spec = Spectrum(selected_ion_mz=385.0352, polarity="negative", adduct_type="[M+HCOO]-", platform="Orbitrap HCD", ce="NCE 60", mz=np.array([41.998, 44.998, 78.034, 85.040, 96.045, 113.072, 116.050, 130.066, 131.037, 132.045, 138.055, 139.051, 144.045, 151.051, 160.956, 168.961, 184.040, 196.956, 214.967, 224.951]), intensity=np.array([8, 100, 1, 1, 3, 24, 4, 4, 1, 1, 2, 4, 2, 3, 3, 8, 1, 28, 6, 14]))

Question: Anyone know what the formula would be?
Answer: C15H14Cl2N2O3
Question: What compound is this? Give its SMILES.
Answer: NC(=O)C1CCCN1C(=O)Cc1coc2c(Cl)c(Cl)ccc12
